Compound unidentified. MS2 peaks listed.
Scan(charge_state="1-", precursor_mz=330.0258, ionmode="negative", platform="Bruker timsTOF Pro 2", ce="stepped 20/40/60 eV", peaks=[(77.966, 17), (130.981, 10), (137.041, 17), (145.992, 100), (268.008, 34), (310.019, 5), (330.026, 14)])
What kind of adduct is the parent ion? [M-H]-
NEUTRAL_LOSSES: FH (hydrogen fluoride) to 310.019
Provide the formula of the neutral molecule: C13H11F2NO5S
Proposed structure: O=C(O)CC(NS(=O)(=O)c1ccoc1)c1ccc(F)cc1F
